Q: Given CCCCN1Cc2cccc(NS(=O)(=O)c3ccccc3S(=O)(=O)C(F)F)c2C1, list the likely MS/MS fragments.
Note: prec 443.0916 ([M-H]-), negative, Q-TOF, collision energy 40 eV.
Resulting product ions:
|m/z|rel. int.|
|:-:|:-:|
|141.0013|0.10|
|271.0539|0.03|
|327.1173|0.13|
|329.1336|1.00|
|330.1171|0.22|
CCS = 206.1
